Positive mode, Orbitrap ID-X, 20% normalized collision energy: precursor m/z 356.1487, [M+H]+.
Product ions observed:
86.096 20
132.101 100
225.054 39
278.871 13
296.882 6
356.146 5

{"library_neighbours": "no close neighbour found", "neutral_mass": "355.1420", "candidate_formulas": "C20H21NO5 (-1.5 ppm), C10H22ClF4N5O2 (+4.5 ppm), C14H26ClNO7 (+4.6 ppm); 32 CHNOPSFCl formulas within 5 ppm", "formula": "C20H21NO5", "precursor_ion": "C20H22NO5+", "fragments": "225.054 C14H9O3+, 132.101 C6H14NO2+, 86.096 C5H12N+", "diagnostic_ions": "86.096 = leucine/isoleucine immonium", "rdbe": "11", "groups": "carboxylic acid; phenol; secondary amine; benzene ring", "name": "N-[(3-HYDROXY-6-OXO-6H-BENZO[C]CHROMEN-4-YL)METHYL]-L-LEUCINE", "smiles": "CC(C)CC(NCc1c(O)ccc2c1oc(=O)c1ccccc12)C(=O)O"}
